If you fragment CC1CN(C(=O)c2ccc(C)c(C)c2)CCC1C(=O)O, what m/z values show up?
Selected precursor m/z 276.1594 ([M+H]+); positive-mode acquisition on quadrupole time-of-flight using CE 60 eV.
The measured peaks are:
**+++ >30%** 77.0387 [C6H5+] 79.0545 [C6H7+] 103.0545 [C8H7+] 105.0702 [C8H9+]
**++ 5-30%** 133.0650 [C9H9O+]
Collision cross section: 166.6
